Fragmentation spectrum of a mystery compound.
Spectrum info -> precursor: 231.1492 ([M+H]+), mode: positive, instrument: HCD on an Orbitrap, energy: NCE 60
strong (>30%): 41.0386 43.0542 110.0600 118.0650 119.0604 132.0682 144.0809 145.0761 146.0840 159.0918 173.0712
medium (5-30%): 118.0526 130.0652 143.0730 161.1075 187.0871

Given [M+H]+, one obtains M = 231.1492 - 1.0073 = 230.1419 Da.
Within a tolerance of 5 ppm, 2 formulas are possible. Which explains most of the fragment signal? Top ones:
C14H18N2O 0.0 ppm, 100%
C11H19FN2O2 -4.9 ppm, 31%
Fragment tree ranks C14H18N2O first (0.0 ppm, RDBE 7).
Observed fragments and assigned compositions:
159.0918 C10H11N2+, loss of C4H8O
146.0840 C9H10N2+, loss of C5H9O
145.0761 C9H9N2+, loss of C5H10O
144.0809 C10H10N+, loss of C4H9NO
119.0604 C7H7N2+, loss of C7H12O
43.0542 C3H7+, loss of C11H12N2O
41.0386 C3H5+, loss of C11H14N2O
Substructure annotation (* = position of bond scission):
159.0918 *c1c(C(C)C)nn2ccccc12
119.0604 *c1nn2ccccc2c1*
Pretty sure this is ibudilast, C14H18N2O, SMILES CC(C)C(=O)c1c(C(C)C)nn2ccccc12.
So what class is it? Organoheterocyclic compounds / Pyrazolopyridines
